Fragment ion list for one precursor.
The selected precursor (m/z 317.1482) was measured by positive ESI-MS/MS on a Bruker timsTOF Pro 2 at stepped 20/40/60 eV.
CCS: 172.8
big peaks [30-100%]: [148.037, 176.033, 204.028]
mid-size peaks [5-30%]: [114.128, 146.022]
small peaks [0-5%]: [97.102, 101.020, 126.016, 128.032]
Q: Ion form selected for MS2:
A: [M+H]+
Q: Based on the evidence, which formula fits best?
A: C15H19F3N2O2
Q: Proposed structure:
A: CC1CCCCC1NC(=O)Cn1cccc(C(F)(F)F)c1=O
